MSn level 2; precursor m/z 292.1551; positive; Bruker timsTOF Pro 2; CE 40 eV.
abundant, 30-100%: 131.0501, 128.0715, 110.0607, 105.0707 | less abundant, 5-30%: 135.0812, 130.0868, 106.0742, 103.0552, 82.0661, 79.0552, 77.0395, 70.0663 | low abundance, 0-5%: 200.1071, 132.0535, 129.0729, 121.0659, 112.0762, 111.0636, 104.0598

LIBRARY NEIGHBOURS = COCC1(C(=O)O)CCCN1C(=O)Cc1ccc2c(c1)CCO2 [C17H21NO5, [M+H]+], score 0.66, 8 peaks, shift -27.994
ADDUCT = [M+H]+
FORMULA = C16H21NO4
DIAGNOSTIC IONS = 77.0395 = phenyl, 70.0663 = pyrrolinium (proline/pyrrolidine immonium)
GROUPS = carboxylic acid, amide, methoxy, benzene ring, pyrrolidine
SMILES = COCc1cccc(CC(=O)N2CCCC2CC(=O)O)c1
